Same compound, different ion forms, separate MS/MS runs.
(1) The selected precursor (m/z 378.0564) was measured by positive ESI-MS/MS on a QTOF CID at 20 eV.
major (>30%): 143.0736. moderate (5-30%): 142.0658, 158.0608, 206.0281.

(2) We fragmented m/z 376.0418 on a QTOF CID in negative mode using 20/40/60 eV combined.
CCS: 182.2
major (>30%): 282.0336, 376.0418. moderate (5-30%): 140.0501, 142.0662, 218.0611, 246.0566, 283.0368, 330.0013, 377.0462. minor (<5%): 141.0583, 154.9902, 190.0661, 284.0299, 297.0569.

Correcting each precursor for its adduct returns 377.0491 from 378.0564 as [M+H]+; 377.0491 from 376.0418 as [M-H]-.
- Write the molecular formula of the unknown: C18H16ClNO4S
- Annotated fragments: from the [M+H]+ precursor, 206.0281 C10H8NO2S+; 143.0736 C10H9N+; 142.0658 C10H8N+
- Structure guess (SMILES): COc1cc(S(=O)(=O)Nc2cccc3ccccc23)c(OC)cc1Cl
- Name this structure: 4-chloro-2,5-dimethoxy-N-(naphthalen-1-yl)benzene-1-sulfonamide
